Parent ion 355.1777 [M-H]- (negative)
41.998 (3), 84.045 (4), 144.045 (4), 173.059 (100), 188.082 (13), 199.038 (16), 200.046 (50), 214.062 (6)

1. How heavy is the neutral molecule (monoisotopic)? 356.1848
2. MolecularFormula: C19H24N4O3
3. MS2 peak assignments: 214.062 C11H8N3O2-; 200.046 C10H6N3O2-; 199.038 C10H5N3O2-; 188.082 C10H10N3O-; 173.059 C9H7N3O-; 144.045 C9H6NO-; 84.045 C4H6NO-; 41.998 CNO-
4. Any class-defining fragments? 41.998 = cyanate
5. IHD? 10
6. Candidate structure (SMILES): COc1ccccc1-c1cc(NC(=O)C(C(C)C)N2CCCC2=O)n[nH]1
7. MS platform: Orbitrap ID-X
8. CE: 60% (normalized)
